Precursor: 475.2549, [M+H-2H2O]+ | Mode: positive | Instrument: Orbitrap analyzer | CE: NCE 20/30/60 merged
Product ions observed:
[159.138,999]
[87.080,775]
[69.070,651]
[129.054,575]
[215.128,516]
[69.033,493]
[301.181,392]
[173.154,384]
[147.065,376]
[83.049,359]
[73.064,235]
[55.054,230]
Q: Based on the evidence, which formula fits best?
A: C23H42O12
Q: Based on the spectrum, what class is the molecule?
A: Peptidomimetics / Depsipeptides
Q: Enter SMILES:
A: CCC(C)C(O)C(=O)OC(C(=O)OC(C(=O)OCC(O)C(O)C(O)C(O)CO)C(C)CC)C(C)C
